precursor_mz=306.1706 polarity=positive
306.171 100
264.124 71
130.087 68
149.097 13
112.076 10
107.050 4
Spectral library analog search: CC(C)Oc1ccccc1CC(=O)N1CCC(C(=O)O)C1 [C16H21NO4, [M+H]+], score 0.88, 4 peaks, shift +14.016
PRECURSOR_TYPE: [M+H]+
Formula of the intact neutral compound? C17H23NO4
Anyone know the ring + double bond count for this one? 7
Give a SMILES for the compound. CC(C)Oc1cccc(CC(=O)N2CCC(C(=O)O)CC2)c1
Which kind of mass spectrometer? Bruker timsTOF Pro 2
Which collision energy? 20 eV
Collision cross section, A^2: 179.7
